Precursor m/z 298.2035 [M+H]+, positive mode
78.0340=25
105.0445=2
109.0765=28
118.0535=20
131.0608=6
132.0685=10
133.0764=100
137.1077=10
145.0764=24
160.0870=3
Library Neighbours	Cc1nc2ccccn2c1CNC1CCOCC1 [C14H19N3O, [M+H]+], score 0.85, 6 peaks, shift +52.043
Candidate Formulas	C17H23N5 (+3.0 ppm), C13H28FNO5 (+3.6 ppm), C14H29F2NOS (+8.2 ppm); 11 CHNOPSFCl formulas within 10 ppm
Formula	C17H23N5
Fragments	145.0764 C9H9N2+; 133.0764 C8H9N2+; 118.0535 C7H6N2+; 109.0765 C6H9N2+; 78.0340 C5H4N+
Smiles	CCn1nc(C)c(CNCc2c(C)nc3ccccn23)c1C
Instrument	Bruker timsTOF Pro 2
Collision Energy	60 eV
Ccs	169.9
